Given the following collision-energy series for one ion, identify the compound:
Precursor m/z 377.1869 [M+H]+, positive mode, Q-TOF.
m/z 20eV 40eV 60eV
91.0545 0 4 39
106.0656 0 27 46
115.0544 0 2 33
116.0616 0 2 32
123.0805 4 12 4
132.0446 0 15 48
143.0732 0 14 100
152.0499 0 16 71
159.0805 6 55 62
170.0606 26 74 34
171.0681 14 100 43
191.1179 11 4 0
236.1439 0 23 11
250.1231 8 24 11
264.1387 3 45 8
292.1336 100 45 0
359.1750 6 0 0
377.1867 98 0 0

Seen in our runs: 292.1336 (C19H18NO2+) tops the low-energy scan, 143.0732 (C10H9N+) tops the high-energy scan.
Question: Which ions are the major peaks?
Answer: 292.1336 C19H18NO2+; 264.1387 C18H18NO+; 250.1231 C17H16NO+; 236.1439 C17H18N+; 191.1179 C11H15N2O+; 171.0681 C11H9NO+; 170.0606 C11H8NO+; 159.0805 C11H11O+
Question: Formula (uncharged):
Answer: C23H24N2O3
Question: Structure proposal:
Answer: Cc1ccc2c(CC(=O)Nc3cccc(CN4CCCC4=O)c3)coc2c1C
Question: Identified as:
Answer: 2-(6,7-dimethyl-1-benzofuran-3-yl)-N-{3-[(2-oxopyrrolidin-1-yl)methyl]phenyl}acetamide
